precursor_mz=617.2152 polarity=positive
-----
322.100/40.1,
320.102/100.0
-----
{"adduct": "[2M+Na]+", "neutral_mass": "297.1132", "formula": "C15H20ClNO3", "fragments": "320.102 C15H20ClNNaO3+", "instrument": "Bruker timsTOF Pro 2", "collision_energy": "stepped 20/40/60 eV", "ccs": "237.1"}
